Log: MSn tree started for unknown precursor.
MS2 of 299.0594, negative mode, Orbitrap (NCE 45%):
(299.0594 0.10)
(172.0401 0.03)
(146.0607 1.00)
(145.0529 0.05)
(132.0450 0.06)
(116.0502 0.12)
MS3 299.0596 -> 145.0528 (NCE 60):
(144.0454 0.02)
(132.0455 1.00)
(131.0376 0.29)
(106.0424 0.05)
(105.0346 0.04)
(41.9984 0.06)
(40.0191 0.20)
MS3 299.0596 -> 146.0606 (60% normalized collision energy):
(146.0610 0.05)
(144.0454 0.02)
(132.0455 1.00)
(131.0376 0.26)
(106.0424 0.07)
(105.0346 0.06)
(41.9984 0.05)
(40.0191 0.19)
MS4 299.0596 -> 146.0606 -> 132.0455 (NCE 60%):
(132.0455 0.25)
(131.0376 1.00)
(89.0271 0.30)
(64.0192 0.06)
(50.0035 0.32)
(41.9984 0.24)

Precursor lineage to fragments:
C16H12ClN2O2- -(C7H4ClNO)-> C9H8NO- -(CH2)-> C8H6NO-
Which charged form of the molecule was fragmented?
[M-H]-
What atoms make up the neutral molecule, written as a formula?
C16H13ClN2O2
Canonical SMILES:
Cc1cccc2c(CC(=O)Nc3ccc(Cl)cc3)noc12
